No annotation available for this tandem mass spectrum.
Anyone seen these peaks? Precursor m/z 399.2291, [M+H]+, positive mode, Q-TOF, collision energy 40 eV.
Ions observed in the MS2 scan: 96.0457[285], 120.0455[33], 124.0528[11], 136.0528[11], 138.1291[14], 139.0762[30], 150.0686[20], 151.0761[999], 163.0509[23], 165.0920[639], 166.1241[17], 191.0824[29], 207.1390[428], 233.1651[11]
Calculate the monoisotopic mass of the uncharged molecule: 398.2206
Formula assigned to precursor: C23H31N2O4+
Which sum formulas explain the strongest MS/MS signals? 207.1390 C13H19O2+; 165.0920 C10H13O2+; 120.0455 C7H6NO+; 96.0457 C5H6NO+
Give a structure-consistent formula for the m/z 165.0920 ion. C10H13O2+
The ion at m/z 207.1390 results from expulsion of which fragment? C10H12N2O2
Determine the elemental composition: C23H30N2O4
What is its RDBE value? 10
Q: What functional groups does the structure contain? amide; methoxy; benzene ring; pyridine; pyrrolidine
Enter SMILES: CCC(CC)(C(=O)N1CCC(Oc2cccnc2)C1)c1ccc(OC)c(OC)c1
